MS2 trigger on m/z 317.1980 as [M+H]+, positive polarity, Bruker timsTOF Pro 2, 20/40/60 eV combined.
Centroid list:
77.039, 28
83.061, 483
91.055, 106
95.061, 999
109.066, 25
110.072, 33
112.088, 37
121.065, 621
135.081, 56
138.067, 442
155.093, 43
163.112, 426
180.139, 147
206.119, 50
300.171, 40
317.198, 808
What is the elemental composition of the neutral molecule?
C17H24N4O2
Detected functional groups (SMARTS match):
methoxy; urea; benzene ring; pyrazole
What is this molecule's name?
1-[2-(3-methoxyphenyl)-2-methylpropyl]-3-[(1-methyl-1H-pyrazol-5-yl)methyl]urea
Assigned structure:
COc1cccc(C(C)(C)CNC(=O)NCc2ccnn2C)c1
